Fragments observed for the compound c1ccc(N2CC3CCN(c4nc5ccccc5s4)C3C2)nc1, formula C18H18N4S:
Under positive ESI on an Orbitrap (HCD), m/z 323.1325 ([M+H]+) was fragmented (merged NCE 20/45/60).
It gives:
323.132  100%
229.080  36%
173.107  32%
151.032  9%
107.060  9%
79.054  7%
163.032  7%
145.076  6%
95.060  4%
67.054  4%
136.021  4%
201.048  3%
96.044  3%
187.032  2%
150.024  2%
94.065  2%
